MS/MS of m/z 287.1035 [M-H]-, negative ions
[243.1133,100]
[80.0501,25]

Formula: C15H16N2O4
Precursor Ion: C15H15N2O4-
Fragments: 243.1133 C14H15N2O2-, 80.0501 C5H6N-
Rdbe: 9
Groups: carboxylic acid, amide, methoxy, benzene ring
Smiles: c1[nH]cc(C)c1C(=O)NC(C(=O)O)c1ccc(OC)cc1
Instrument: Orbitrap ID-X
Collision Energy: NCE 15%
